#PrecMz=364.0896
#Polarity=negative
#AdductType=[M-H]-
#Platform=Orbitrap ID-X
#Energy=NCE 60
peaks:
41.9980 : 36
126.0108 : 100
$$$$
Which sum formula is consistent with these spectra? C17H20ClN3O2S. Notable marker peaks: 41.9980 = cyanate. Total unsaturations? 9. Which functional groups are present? tertiary amine, urea, benzene ring, morpholine, thiophene, aryl chloride. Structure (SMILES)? O=C(NCC(c1cccs1)N1CCOCC1)Nc1cccc(Cl)c1.
